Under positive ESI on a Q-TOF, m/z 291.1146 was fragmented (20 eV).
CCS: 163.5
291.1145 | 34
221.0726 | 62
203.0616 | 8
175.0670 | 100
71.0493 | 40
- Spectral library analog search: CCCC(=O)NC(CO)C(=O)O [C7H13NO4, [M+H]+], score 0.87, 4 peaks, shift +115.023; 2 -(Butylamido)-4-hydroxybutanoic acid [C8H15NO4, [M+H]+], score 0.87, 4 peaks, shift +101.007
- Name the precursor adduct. [M+H]+
- Formulas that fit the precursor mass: C9H21Cl2FN4O (-1.1 ppm), C15H15FN2O3 (+2.3 ppm), C13H20FO4P (-3.4 ppm), C11H21ClF2O4 (-8.0 ppm); 40 CHNOPSFCl formulas within 10 ppm
- Which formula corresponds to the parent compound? C15H15FN2O3
- Precursor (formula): C15H16FN2O3+
- Major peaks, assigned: 221.0726 C11H10FN2O2+; 175.0670 C10H8FN2+; 71.0493 C4H7O+
- Identify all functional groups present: ester, benzene ring, pyrazole, aryl fluoride
- Elucidated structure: O=C(Cc1ccn(-c2ccc(F)cc2)n1)OC1CCOC1
